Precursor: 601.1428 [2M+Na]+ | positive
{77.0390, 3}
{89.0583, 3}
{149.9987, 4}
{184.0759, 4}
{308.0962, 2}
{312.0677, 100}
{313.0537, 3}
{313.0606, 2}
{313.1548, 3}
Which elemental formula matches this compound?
C15H15NO3S
Substructure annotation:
carboxylic acid, amide, benzene ring, thiophene
Report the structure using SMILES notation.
c1ccccc1C(NC(=O)c1cccs1)C(C)C(=O)O
Instrument:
Bruker timsTOF Pro 2
Collision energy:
40 eV
CCS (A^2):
239.9
